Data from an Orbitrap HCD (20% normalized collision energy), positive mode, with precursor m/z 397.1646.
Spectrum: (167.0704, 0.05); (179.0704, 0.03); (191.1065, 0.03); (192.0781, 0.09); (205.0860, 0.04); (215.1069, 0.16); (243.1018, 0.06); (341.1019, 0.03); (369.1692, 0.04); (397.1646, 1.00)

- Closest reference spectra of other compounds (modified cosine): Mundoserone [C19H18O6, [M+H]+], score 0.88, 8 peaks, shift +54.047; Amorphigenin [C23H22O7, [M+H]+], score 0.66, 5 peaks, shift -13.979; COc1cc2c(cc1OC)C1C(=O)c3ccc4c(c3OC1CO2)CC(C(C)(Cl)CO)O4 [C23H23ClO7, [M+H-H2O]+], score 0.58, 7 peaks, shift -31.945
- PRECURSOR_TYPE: [M+H]+
- What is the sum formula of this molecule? C23H24O6
- Identify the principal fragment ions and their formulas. 369.1692 C22H25O5+; 243.1018 C15H15O3+; 215.1069 C14H15O2+; 192.0781 C11H12O3+; 167.0704 C9H11O3+
- What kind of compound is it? Phenylpropanoids and polyketides / Isoflavonoids
- Anyone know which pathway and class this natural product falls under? Shikimates and Phenylpropanoids > Isoflavonoids
- Structure, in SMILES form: COc1cc2c(cc1OC)C1C(=O)c3ccc4c(c3OC1CO2)CC(C(C)C)O4
- State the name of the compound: Dihydrorotenone
- Source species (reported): Tephrosia candida
